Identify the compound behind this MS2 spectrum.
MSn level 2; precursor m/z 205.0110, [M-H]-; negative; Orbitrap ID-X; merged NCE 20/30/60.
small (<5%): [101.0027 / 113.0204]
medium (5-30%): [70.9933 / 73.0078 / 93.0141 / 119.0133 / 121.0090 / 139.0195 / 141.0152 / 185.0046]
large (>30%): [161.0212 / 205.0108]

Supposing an [M-H]- ion, M works out to 205.0110 + 1.0073 = 206.0183 Da.
5 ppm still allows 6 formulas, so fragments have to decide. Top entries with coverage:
C11H4F2O2 +1.7 ppm, 45%
C6H2N6O3 -2.7 ppm, 58%
C14H6S -3.6 ppm, 11%
C8H5F3O3 -3.9 ppm, 99%
Assigning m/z 121.0090 as C7H2FO- works for C8H5F3O3; the same peak has no subformula in C6H2N6O3.
Top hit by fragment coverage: C8H5F3O3 [-3.9 ppm, RDBE 5]
Main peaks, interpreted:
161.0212 C7H4F3O-, loss of carbon dioxide (CO2)
139.0195 C7H4FO2-, loss of CF2O
121.0090 C7H2FO-, loss of CH2F2O2
119.0133 C7H3O2-, loss of CHF3O
73.0078 C6H-, loss of C2H3F3O3
Structure: Oc1cc(C(=O)O)ccc1C(F)(F)F (C8H5F3O3).
